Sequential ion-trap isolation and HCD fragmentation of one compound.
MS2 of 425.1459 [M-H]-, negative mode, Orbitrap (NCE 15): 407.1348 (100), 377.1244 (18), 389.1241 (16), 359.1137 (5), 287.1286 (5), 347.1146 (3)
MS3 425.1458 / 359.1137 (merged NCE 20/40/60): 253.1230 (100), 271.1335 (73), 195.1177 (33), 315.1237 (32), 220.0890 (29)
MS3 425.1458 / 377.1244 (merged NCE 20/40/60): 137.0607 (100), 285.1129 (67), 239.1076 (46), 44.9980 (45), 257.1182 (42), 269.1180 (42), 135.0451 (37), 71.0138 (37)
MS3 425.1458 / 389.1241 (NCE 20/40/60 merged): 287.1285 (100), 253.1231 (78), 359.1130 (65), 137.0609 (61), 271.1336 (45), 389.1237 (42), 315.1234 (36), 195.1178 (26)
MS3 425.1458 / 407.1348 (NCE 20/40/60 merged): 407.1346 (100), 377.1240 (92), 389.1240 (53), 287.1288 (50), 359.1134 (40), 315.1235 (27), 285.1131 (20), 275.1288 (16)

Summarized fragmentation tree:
C20H25O10-, minus CH6O3 gives C19H19O7-
C20H25O10-, minus CH4O2 gives C19H21O8-
C20H25O10-, minus H4O2 gives C20H21O8-
C20H25O10-, minus H2O gives C20H23O9-
Question: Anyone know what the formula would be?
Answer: C20H26O10
Question: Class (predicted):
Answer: Prenol lipids
Question: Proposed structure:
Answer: CC1=CC(=O)C(O)C2(C)C1CC1OC(=O)C(O)C3(O)C4(CO)OCC13C2C(O)C4O
Question: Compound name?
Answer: yadanziolide A
